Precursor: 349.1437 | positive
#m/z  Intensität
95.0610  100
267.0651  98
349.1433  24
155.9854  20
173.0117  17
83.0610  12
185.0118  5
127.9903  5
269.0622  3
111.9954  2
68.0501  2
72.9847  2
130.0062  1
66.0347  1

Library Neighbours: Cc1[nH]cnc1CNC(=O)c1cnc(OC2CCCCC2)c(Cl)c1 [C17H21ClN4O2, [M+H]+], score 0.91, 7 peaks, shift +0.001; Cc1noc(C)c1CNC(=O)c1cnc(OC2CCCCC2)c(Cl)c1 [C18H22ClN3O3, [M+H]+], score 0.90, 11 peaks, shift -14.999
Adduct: [M+H]+
Neutral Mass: 348.1353
Candidate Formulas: C15H17F5N4 (-2.6 ppm), C14H24N2O6S (+2.6 ppm), C17H21ClN4O2 (+3.2 ppm), C9H26Cl2N8S (-4.0 ppm); 82 CHNOPSFCl formulas within 10 ppm
Formula: C17H21ClN4O2
Rdbe: 9
Smiles: Cc1[nH]ncc1CNC(=O)c1cnc(OC2CCCCC2)c(Cl)c1
Instrument: Bruker timsTOF Pro 2
Collision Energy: 20/40/60 eV combined
Ccs: 203.0
